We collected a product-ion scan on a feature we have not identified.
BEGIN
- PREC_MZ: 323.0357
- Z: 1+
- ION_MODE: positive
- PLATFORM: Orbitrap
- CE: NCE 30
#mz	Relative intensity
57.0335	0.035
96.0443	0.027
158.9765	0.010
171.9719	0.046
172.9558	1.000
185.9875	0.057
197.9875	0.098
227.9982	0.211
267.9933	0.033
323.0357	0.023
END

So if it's [M+H]+, the molecule itself is 323.0357 - 1.0073 = 322.0284 Da.
We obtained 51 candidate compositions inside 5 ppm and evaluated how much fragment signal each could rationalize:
C10H9ClF2N4O4 +1.2 ppm, 100%
C9H9F2N4O5P +1.7 ppm, 100%
C15H12Cl2N2O2 +2.6 ppm, 100%
Result: C15H12Cl2N2O2 (+2.6 ppm, RDBE 10). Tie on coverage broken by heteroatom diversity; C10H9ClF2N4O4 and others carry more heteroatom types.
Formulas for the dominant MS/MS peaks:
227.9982 C10H8Cl2NO+, loss of C5H5NO
197.9875 C9H6Cl2N+, loss of C6H7NO2
185.9875 C8H6Cl2N+, loss of C7H7NO2
172.9558 C7H3Cl2O+, loss of C8H10N2O
171.9719 C7H4Cl2N+, loss of C8H9NO2
57.0335 C3H5O+, loss of C12H8Cl2N2O
Substructures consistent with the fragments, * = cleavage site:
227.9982 *C1CN(C(=O)c2ccc(Cl)cc2Cl)C1
172.9558 *C(=O)c1ccc(Cl)cc1Cl
We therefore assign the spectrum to O=C(c1ccc(Cl)cc1Cl)N1CC(Oc2ccncc2)C1, a compound of formula C15H12Cl2N2O2.
